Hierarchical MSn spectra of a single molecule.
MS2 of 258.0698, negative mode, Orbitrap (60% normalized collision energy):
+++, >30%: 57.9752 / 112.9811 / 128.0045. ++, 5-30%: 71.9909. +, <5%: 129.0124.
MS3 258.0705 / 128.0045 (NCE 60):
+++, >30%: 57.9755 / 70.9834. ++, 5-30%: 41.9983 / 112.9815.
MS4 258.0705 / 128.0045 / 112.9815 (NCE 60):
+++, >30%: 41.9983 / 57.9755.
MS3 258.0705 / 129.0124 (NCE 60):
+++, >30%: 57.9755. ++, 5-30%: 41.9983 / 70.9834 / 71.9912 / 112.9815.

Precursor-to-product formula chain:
C13H12N3OS-, minus C9H8N gives C4H4N2OS-, minus CH3 gives C3HN2OS-
C13H12N3OS-, minus C9H7N gives C4H5N2OS-
{"adduct": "[M-H]-", "formula": "C13H13N3OS", "smiles": "CN1C(=O)C(Cc2c[nH]c3ccccc23)NC1=S", "name": "Necrostatin-1"}
